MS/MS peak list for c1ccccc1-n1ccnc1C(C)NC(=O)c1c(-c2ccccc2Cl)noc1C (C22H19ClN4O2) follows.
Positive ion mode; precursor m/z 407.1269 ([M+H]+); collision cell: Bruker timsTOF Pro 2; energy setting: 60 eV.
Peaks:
- faint [0-5%]: 123.0005	111.0007
- moderate [5-30%]: 169.0772	150.0118	145.0778	144.0818	130.0662	117.0600	115.0558
- intense [30-100%]: 178.0067	171.0928	156.0696	118.0661	91.0549
CCS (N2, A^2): 191.5
